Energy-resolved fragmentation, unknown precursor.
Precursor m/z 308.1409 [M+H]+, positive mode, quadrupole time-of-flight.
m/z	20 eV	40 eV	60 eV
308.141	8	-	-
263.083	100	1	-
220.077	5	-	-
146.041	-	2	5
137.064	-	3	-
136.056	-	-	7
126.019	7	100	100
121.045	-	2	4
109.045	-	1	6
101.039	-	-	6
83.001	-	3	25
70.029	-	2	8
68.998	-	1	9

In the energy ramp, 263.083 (C13H12FN2O3+) starts as the base peak and 126.019 (C5H4NO3+) ends as it.
Can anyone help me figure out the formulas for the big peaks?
263.083 C13H12FN2O3+; 126.019 C5H4NO3+; 83.001 C3HNO2+
What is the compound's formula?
C15H18FN3O3
Resolved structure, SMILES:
COc1cc(C(=O)NCC(c2cccc(F)c2)N(C)C)on1
Exam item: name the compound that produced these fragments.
N-[2-(dimethylamino)-2-(3-fluorophenyl)ethyl]-3-methoxy-1,2-oxazole-5-carboxamide
